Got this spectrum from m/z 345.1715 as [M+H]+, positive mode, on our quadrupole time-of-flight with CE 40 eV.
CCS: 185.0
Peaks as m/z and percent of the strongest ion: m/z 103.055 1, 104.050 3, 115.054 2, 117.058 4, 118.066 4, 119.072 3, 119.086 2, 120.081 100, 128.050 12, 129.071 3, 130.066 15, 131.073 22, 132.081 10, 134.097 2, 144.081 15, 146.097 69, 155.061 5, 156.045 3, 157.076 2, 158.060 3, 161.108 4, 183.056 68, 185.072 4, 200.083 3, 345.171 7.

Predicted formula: C21H20N4O. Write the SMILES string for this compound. O=C(c1cncnc1-c1ccccc1)N1CCCC(c2ccncc2)C1. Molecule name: 4-phenyl-5-[3-(pyridin-4-yl)piperidine-1-carbonyl]pyrimidine.
